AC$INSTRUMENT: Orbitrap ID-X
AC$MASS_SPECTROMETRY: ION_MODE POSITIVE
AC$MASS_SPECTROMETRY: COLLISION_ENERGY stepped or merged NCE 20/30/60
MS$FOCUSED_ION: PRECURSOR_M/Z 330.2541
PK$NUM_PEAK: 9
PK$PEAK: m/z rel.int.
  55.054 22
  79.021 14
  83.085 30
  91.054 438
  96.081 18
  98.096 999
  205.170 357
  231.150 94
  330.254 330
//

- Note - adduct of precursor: [M+H]+
- What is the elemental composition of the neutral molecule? C20H31N3O
- Canonical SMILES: C1(NC(=O)N(Cc2ccccc2)CC2CCNCC2)CCCCC1
